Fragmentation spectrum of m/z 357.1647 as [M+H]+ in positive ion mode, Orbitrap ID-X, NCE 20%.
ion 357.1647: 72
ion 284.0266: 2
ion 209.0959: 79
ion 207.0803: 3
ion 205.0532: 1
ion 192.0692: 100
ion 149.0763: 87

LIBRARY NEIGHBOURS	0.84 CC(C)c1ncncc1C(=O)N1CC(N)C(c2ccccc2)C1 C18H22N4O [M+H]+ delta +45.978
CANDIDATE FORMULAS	C10H25N6O6P (+0.3 ppm), C25H21FO (-0.6 ppm), C17H25FN2O3S (+1.2 ppm); 35 CHNOPSFCl formulas within 5 ppm
FORMULA	C17H25FN2O3S
PRECURSOR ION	C17H26FN2O3S+
FRAGMENTS	192.0692 C7H14NO3S+, 149.0763 C10H10F+
SMILES	c12ccc(F)cc1C(NS(=O)(=O)CCCN1CCOCC1)CCC2
